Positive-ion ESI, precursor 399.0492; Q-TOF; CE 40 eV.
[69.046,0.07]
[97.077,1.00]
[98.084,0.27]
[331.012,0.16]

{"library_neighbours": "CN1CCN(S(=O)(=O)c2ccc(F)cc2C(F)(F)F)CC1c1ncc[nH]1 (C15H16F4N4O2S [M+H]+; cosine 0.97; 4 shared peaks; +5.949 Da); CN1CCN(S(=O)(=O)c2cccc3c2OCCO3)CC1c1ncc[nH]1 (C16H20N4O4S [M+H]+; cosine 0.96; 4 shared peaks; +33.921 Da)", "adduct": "[M+H]+", "formula": "C15H19BrN4O2S", "fragments": "331.012 C12H16BrN2O2S+, 98.084 C5H10N2+, 97.077 C5H9N2+, 69.046 C3H5N2+", "groups": "tertiary amine; sulfonamide; benzene ring; piperazine; imidazole; aryl bromide", "smiles": "Cc1c(Br)cccc1S(=O)(=O)N1CCN(C)C(c2ncc[nH]2)C1"}
